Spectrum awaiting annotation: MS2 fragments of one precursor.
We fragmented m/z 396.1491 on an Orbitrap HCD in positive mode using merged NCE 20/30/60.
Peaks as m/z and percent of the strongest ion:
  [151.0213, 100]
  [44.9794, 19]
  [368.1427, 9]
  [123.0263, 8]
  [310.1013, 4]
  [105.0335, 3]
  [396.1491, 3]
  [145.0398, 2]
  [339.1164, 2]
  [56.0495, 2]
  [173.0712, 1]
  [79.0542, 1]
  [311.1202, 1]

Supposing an [M+H]+ ion, M works out to 396.1491 - 1.0073 = 395.1418 Da.
Mass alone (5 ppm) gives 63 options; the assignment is C20H21N5O2S, error +0.6 ppm, RDBE 13.
Annotated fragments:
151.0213 C8H7OS+, loss of C12H15N5O
123.0263 C7H7S+, loss of C13H15N5O2
105.0335 C7H5O+, loss of C13H17N5OS; benzoyl
44.9794 CHS+, loss of C19H21N5O2
Rough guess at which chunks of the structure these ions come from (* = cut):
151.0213 *C(=O)c1ccccc1SC
123.0263 *c1ccccc1SC
105.0335 *C(=O)c1ccccc1*
The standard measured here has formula C20H21N5O2S and structure CSc1ccccc1C(=O)N1CCN(c2ccc3nnn(C)c(=O)c3c2)CC1.
